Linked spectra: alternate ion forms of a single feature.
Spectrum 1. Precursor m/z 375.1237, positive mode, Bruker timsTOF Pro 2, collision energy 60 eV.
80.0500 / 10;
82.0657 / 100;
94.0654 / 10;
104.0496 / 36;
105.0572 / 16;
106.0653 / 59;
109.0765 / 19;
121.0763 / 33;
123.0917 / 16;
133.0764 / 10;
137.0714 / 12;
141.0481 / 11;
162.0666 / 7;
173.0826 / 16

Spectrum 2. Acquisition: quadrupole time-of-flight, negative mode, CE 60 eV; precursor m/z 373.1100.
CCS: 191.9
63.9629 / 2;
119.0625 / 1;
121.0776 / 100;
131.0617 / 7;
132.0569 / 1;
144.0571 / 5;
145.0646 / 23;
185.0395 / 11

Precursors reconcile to 374.1164 from 375.1237 as [M+H]+, 374.1173 from 373.1100 as [M-H]-.
State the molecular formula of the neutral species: C16H18N6O3S
Write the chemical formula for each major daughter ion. from the [M+H]+ precursor, 121.0763 C7H9N2+, 109.0765 C6H9N2+, 106.0653 C7H8N+, 105.0572 C7H7N+, 104.0496 C7H6N+
Give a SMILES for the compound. c1n[nH]c(=O)n1-c1cccc(NS(=O)(=O)c2cn3c(n2)CCCC3)c1C
